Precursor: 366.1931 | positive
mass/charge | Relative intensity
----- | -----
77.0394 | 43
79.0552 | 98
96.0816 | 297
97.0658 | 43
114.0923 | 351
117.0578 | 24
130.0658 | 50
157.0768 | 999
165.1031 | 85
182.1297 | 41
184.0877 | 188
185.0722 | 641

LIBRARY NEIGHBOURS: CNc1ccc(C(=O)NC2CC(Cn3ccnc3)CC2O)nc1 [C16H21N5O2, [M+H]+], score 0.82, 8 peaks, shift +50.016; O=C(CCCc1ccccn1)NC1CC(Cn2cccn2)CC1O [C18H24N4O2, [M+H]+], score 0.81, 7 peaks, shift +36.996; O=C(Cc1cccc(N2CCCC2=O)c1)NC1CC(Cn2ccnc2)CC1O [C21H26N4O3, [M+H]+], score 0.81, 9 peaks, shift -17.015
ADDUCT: [M+H]+
NEUTRAL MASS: 365.1852
CANDIDATE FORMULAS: C17H24FN5O3 (-1.4 ppm), C20H23N5O2 (+1.8 ppm), C17H27ClF3N3 (+3.5 ppm), C13H28FN7S2 (+7.3 ppm); 41 CHNOPSFCl formulas within 10 ppm
FORMULA: C20H23N5O2
FRAGMENTS: 185.0722 C11H9N2O+, 184.0877 C11H10N3+, 157.0768 C10H9N2+, 114.0923 C6H12NO+, 96.0816 C6H10N+
GROUPS: amide, alcohol, benzene ring, pyrazole
SMILES: n1cccn1CC1CC(O)C(NC(=O)Cc2ccn(-c3ccccc3)n2)C1
INSTRUMENT: Bruker timsTOF Pro 2
COLLISION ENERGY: 40 eV
CCS: 187.9
